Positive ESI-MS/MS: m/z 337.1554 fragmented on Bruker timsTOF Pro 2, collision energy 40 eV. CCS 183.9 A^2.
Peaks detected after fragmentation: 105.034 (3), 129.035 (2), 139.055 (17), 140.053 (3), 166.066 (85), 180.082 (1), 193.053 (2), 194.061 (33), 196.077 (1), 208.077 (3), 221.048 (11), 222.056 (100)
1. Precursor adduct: [M+H]+
2. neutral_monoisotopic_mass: 336.1474
3. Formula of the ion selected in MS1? C20H21N2O3+
4. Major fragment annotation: 222.056 C14H8NO2+; 221.048 C14H7NO2+; 194.061 C13H8NO+; 166.066 C12H8N+
5. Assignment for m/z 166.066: C12H8N+
6. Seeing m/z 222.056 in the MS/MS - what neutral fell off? C6H13NO
7. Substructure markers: 105.034 = benzoyl
8. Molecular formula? C20H20N2O3
9. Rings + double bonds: 12
10. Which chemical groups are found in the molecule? amide; benzene ring; morpholine
11. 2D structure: CC1(C)CN(C(=O)c2ccc3noc(-c4ccccc4)c3c2)CCO1
12. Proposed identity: 5-(2,2-dimethylmorpholine-4-carbonyl)-3-phenyl-2,1-benzoxazole
